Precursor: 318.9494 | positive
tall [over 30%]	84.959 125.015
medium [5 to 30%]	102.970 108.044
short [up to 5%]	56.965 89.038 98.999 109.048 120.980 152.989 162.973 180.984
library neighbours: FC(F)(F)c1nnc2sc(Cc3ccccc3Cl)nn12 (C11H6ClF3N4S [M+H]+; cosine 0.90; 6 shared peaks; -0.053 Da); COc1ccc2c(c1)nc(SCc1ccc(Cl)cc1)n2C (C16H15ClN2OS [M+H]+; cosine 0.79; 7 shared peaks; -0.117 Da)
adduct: [M+H]+
formula: C10H8ClIN2
fragments: 125.015 C7H6Cl+; 89.038 C7H5+
diagnostic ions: 125.015 = chlorobenzyl
smiles: Clc1ccccc1Cn1cc(I)cn1
instrument: Orbitrap ID-X
collision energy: NCE 60
